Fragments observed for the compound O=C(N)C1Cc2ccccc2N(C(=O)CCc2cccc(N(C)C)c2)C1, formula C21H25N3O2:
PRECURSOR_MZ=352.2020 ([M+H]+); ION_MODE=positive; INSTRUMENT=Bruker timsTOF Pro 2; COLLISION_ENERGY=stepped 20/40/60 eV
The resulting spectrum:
strong (>30%): 134.0967 [C9H12N+] 148.1124 [C10H14N+] 176.1076 [C11H14NO+] 352.2027 [C21H26N3O2+]
medium (5-30%): 91.0544 [C7H7+] 118.0655 [C8H8N+] 132.0811 [C9H10N+] 133.0888 [C9H11N+]
Collision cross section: 180.1
